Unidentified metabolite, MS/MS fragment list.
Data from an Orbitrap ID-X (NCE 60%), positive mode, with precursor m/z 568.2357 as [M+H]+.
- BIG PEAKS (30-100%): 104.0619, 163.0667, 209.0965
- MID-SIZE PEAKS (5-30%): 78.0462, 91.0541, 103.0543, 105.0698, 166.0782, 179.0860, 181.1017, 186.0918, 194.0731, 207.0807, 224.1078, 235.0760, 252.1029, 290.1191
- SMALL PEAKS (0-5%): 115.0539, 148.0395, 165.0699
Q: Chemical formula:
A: C32H30FN5O4
Q: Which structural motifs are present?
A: lactam; imide; tertiary amine; aniline nitrogen; nitrile; benzene ring; piperazine
Q: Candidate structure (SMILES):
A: c1(CN2CCN(c3ccc(C#N)cc3F)CC2)ccc(COc2cccc3c2CN(C2CCC(=O)NC2=O)C3=O)cc1
Q: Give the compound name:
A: Mezigdomide
